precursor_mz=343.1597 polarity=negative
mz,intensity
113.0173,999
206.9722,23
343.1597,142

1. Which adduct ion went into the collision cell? [M-H]-
2. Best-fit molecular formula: C18H24N4OS
3. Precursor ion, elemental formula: C18H23N4OS-
4. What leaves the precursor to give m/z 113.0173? C14H18N2O
5. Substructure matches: tertiary amine; urea; benzene ring; piperidine; thiazole
6. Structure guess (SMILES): C(=O)(Nc1ncc(C)s1)NC1CCN(CCc2ccccc2)CC1
7. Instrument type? Orbitrap ID-X
8. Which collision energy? NCE 20
